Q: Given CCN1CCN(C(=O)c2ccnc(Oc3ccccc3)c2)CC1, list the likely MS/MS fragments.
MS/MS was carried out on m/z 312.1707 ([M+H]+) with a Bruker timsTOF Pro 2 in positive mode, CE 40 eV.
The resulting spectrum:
Medium (5–30 %): m/z 104.0497, 113.1077 [C6H13N2+], 143.0497, 213.1026 [C13H13N2O+], 241.0980 [C14H13N2O2+], 267.1132 [C16H15N2O2+], 269.1292 [C16H17N2O2+]
Strong (> 30 %): m/z 115.0548, 142.0658 [C10H8N+], 170.0610 [C11H8NO+], 172.0764 [C11H10NO+], 198.0559 [C12H8NO2+]
